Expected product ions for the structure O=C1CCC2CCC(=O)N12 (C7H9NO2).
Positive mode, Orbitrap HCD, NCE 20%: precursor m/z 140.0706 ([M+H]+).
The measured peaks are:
# mz,abundance
55.018,14
69.070,6
70.065,3
84.044,2
96.044,2
97.064,15
112.075,2
122.060,18
140.070,100
